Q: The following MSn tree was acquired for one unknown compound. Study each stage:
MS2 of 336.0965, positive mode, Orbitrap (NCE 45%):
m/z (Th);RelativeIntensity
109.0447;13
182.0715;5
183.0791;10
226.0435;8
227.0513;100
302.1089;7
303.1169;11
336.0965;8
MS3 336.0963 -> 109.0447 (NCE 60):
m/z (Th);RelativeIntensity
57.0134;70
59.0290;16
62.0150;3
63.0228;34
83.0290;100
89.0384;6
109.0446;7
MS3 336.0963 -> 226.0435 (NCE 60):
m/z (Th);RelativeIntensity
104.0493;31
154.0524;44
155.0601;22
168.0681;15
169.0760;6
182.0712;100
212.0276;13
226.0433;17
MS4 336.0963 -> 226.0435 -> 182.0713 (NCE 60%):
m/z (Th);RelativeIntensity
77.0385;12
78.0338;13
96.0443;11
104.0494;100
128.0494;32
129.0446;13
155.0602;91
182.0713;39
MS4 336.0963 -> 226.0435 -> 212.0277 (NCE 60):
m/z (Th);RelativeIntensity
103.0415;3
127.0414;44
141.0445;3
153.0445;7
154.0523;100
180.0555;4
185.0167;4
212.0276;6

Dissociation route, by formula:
C19H15FN3S+ -(C12H9N3S)-> C7H6F+
C19H15FN3S+ -(C7H7F)-> C12H8N3S+ -(CS)-> C11H8N3+
C19H15FN3S+ -(C7H7F)-> C12H8N3S+ -(CH2)-> C11H6N3S+
{"adduct": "[M+H]+", "formula": "C19H14FN3S", "smiles": "Cc1cc(-c2cccnc2)c(C#N)c(SCc2cccc(F)c2)n1"}
